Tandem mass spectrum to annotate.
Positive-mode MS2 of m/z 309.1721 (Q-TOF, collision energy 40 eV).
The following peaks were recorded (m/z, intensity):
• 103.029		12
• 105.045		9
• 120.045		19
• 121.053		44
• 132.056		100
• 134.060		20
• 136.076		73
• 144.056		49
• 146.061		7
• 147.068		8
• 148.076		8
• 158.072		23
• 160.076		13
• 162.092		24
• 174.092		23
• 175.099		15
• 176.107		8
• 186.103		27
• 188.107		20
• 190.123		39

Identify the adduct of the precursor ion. [M+H]+
Elemental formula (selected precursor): C18H21N4O+
Assign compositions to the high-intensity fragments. 190.123 C12H16NO+, 186.103 C11H12N3+, 144.056 C8H6N3+, 136.076 C8H10NO+, 132.056 C7H6N3+
Top-ranked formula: C18H20N4O
What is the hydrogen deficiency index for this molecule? 11
Structure, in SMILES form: COc1ccccc1N1CCC(CNc2cc(C#N)ccn2)C1
